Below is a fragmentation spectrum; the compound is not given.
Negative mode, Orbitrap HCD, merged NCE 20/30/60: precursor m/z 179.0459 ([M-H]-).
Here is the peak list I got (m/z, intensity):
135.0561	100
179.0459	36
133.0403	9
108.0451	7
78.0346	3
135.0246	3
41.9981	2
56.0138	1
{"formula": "C8H8N2O3", "name": "Nicotinuric acid", "smiles": "O=C(O)CNC(=O)c1cccnc1"}
